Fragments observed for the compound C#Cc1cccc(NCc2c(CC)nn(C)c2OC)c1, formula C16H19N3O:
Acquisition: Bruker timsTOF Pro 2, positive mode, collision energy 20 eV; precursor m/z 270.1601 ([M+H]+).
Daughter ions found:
# m/z | intensità
130.0660 | 80
138.0799 | 40
139.0873 | 42
141.1033 | 173
153.1033 | 999
270.1610 | 881
CCS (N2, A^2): 165.2
